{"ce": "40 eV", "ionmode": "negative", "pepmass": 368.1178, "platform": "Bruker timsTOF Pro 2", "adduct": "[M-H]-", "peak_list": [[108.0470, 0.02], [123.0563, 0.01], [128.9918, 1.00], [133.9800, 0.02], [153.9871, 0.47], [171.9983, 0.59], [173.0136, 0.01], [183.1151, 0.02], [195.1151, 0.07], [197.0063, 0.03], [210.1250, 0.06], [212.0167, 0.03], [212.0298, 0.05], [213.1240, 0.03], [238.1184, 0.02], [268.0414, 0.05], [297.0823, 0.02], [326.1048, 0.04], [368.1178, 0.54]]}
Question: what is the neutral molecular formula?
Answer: C17H21ClFN3O3
Question: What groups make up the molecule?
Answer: amide, lactam, tertiary amine, benzene ring, morpholine, aryl fluoride, aryl chloride
Question: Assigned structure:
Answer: O=C(NC1CC(=O)N(CCN2CCOCC2)C1)c1cc(F)cc(Cl)c1
